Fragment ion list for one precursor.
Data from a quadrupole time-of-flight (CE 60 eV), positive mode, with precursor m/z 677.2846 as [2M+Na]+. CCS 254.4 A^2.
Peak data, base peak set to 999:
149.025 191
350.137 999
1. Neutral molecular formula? C19H21NO4
2. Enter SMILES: Cc1ccc(CC(CO)CNC(=O)c2ccc3c(c2)OCO3)cc1
